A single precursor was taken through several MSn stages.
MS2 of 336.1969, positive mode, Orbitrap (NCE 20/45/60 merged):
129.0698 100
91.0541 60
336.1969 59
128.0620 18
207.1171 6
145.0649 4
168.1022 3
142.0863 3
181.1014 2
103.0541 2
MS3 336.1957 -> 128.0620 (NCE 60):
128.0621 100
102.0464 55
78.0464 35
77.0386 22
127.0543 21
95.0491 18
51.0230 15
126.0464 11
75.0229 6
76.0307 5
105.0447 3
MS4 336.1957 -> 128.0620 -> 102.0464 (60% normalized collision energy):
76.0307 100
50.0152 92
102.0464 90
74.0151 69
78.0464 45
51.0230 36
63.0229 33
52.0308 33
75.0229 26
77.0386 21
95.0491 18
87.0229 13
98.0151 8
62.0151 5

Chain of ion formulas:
C22H26NO2+ -(C12H18NO2)-> C10H8+ -(C2H2)-> C8H6+
ADDUCT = [M+H]+
FORMULA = C22H25NO2
CLASS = Benzene and substituted derivatives / Diphenylmethanes
SMILES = O=C(O)C1CCCN(CCC=C(c2ccccc2)c2ccccc2)C1
